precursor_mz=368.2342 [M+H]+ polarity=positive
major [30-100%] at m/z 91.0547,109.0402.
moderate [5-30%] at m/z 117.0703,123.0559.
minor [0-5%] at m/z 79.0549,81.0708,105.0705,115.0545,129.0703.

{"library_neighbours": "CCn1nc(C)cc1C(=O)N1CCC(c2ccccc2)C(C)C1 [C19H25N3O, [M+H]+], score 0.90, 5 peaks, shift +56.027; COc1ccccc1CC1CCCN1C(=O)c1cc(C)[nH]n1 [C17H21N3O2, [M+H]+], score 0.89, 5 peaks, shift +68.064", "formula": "C22H29N3O2", "smiles": "Cc1cc(C(=O)NCC2CCCC2c2ccccc2)n(C2CCOCC2)n1", "instrument": "Bruker timsTOF Pro 2", "collision_energy": "60 eV"}
